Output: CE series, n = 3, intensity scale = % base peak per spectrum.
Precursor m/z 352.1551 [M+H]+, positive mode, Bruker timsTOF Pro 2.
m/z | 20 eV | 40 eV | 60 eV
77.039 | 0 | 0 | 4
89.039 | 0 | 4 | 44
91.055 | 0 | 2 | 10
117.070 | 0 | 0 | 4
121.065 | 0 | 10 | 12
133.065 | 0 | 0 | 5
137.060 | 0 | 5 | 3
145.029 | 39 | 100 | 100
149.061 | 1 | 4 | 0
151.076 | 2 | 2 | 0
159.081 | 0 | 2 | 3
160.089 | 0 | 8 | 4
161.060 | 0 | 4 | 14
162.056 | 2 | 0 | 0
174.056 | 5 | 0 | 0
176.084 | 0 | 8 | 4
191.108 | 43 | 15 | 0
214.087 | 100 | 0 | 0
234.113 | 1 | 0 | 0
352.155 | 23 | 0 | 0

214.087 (C13H12NO2+) is most intense at low collision energy but is overtaken by 145.029 (C9H5O2+) at high collision energy.
Annotated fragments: 214.087 C13H12NO2+; 191.108 C12H15O2+; 161.060 C10H9O2+; 145.029 C9H5O2+; 121.065 C8H9O+; 91.055 C7H7+; 89.039 C7H5+
What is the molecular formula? C21H21NO4
Identify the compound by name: 1-(1-benzofuran-2-carbonyl)-2-(2,5-dimethoxyphenyl)pyrrolidine
What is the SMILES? COc1ccc(OC)c(C2CCCN2C(=O)c2cc3ccccc3o2)c1
